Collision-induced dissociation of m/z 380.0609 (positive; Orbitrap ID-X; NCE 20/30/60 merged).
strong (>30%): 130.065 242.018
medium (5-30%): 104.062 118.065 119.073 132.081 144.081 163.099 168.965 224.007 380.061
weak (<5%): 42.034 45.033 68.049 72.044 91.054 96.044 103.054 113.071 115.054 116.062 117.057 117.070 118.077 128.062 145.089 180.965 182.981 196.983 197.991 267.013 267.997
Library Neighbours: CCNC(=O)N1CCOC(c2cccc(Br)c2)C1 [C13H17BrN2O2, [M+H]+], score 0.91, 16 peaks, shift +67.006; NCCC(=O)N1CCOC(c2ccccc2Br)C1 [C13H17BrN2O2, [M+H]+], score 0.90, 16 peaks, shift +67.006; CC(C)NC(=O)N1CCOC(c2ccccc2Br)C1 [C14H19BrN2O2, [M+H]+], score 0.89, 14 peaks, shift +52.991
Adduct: [M+H]+
Neutral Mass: 379.0532
Formula: C16H18BrN3O3
Groups: urea, benzene ring, morpholine, aryl bromide
Smiles: Cc1cc(CNC(=O)N2CCOC(c3ccccc3Br)C2)on1
